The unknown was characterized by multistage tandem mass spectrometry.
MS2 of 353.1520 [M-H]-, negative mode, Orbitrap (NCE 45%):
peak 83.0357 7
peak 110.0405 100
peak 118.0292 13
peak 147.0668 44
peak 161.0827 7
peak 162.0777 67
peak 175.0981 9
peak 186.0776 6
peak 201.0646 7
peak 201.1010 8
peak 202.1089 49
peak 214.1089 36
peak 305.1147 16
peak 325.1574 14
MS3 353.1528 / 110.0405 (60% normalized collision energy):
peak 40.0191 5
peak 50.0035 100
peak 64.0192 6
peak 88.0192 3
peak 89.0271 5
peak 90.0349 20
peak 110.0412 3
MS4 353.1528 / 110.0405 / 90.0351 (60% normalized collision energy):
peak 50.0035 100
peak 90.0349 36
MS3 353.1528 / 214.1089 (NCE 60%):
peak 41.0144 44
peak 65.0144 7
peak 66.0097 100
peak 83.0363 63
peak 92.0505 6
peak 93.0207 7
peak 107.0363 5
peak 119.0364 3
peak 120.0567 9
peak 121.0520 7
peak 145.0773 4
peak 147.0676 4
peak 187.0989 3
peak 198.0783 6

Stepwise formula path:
C18H18FN6O-, minus C12H13N5O gives C6H5FN-, minus FH gives C6H4N-
C18H18FN6O-, minus C7H6FNO gives C11H12N5-
{"formula": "C18H19FN6O", "smiles": "CCc1cc(NC2CCCN(c3ccccc3F)C2=O)n2ncnc2n1"}
